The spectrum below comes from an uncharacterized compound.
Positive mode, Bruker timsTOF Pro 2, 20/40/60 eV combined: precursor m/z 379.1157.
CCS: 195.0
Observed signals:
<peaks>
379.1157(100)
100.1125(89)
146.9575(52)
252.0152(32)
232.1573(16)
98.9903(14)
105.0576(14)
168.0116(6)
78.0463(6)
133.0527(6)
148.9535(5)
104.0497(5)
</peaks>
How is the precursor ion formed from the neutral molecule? [M+H]+. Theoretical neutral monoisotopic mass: 378.1072. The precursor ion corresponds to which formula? C18H23N2O3S2+. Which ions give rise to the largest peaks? 252.0152 C11H10NO2S2+; 232.1573 C14H20N2O+; 168.0116 C7H6NO2S+; 146.9575 C4H3O2S2+; 133.0527 C8H7NO+; 105.0576 C7H7N+; 100.1125 C6H14N+; 78.0463 C6H6+. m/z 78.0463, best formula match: C6H6+. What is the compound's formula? C18H22N2O3S2. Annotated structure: O=S(=O)(Nc1ccc(CC(=O)N(CC)CC(=C)C)cc1)c1cccs1. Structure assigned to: N-ethyl-N-(2-methylprop-2-en-1-yl)-2-[4-(thiophene-2-sulfonamido)phenyl]acetamide.
